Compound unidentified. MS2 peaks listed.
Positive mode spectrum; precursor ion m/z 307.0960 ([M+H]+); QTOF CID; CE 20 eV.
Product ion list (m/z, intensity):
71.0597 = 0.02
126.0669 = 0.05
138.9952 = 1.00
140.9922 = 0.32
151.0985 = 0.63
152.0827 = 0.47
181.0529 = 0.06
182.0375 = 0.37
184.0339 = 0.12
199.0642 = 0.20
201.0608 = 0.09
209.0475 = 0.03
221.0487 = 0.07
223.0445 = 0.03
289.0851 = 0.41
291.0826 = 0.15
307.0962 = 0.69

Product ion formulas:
289.0851 C14H14ClN4O+; 221.0487 C11H10ClN2O+; 199.0642 C9H12ClN2O+; 182.0375 C9H9ClNO+; 181.0529 C9H10ClN2+; 152.0827 C7H10N3O+; 151.0985 C7H11N4+; 138.9952 C7H4ClO+
Which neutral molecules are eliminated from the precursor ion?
H2O (water) to 289.0851
Provide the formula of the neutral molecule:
C14H15ClN4O2
Unsaturation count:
9
Which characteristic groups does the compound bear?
amide; benzene ring; pyrazole; aryl chloride
Can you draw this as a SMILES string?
O=C(Cn1cccn1)NCCNC(=O)c1ccccc1Cl
What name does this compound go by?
N-{2-[(2-chlorophenyl)formamido]ethyl}-2-(1H-pyrazol-1-yl)acetamide
